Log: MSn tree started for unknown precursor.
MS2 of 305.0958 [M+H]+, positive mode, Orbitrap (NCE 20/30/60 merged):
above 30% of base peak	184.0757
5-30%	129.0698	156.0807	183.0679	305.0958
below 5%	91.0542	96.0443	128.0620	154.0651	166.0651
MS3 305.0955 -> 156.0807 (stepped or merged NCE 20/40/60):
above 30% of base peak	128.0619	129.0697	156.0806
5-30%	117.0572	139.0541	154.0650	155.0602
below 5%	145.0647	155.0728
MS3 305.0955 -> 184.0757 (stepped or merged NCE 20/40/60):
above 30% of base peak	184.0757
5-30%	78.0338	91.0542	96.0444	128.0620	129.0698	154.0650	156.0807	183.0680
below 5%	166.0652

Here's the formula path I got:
C15H17N2O3S+ -(C4H7NO3S)-> C11H10N+
C15H17N2O3S+ -(C3H7NO2S)-> C12H10NO+
Formula	C15H16N2O3S
Smiles	O=S(=O)(NCc1cccnc1Oc1ccccc1)C1CC1
Name	N-[(2-PHENOXYPYRIDIN-3-YL)METHYL]CYCLOPROPANESULFONAMIDE
